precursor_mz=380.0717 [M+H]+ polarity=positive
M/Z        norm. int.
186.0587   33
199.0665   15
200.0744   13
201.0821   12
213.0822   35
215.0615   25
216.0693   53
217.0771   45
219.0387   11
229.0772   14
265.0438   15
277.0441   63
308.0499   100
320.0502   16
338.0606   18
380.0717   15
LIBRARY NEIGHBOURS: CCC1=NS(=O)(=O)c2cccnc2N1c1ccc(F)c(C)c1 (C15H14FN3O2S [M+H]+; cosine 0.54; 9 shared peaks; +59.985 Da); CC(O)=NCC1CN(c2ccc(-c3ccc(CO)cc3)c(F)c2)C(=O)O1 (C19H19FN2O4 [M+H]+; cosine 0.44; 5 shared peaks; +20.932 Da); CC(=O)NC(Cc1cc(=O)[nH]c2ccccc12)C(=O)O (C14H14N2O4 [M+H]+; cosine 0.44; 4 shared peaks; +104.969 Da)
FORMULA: C16H14FN3O5S
SMILES: COC(=O)CN1C(=O)N(c2ccc(C)c(F)c2)c2ncccc2S1(=O)=O
INSTRUMENT: Orbitrap ID-X, MSn scans merged into one pseudo-MS2
COLLISION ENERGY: stepped or merged NCE 20/30/40/60
